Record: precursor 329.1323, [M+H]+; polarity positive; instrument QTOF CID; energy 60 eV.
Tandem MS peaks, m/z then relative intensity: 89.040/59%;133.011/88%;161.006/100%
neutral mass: 328.1245
candidate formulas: C18H20N2O2S (+1.4 ppm), C9H19F2N6O3P (+7.9 ppm), C18H17FN2O3 (+8.2 ppm); 59 CHNOPSFCl formulas within 10 ppm
formula: C18H20N2O2S
fragments: 161.006 C9H5OS+; 133.011 C8H5S+
groups: amide, lactam, benzene ring, piperidine, thiophene
smiles: O=C(c1cc2ccccc2s1)N1CCC(N2CCCC2=O)CC1
